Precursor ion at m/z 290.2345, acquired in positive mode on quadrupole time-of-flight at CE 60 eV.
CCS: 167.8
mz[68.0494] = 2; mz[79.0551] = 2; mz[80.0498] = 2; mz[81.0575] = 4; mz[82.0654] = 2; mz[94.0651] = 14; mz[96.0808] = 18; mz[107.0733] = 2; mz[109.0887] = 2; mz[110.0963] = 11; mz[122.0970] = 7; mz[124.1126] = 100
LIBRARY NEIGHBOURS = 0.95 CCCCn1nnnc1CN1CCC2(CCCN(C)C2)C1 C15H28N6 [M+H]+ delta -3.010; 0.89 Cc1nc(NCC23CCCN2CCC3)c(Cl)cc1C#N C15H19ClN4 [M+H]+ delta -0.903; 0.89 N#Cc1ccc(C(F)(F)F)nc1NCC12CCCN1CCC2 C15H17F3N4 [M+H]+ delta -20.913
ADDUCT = [M+H]+
NEUTRAL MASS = 289.2266
FORMULA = C16H27N5
FRAGMENTS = 124.1126 C8H14N+, 96.0808 C6H10N+, 94.0651 C6H8N+
RDBE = 6
NAME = 2-[(4-cyclopropyl-5-methyl-4H-1,2,4-triazol-3-yl)methyl]-7-methyl-2,7-diazaspiro[4.5]decane
SMILES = C1CCN(C)CC12CCN(Cc1nnc(C)n1C1CC1)C2
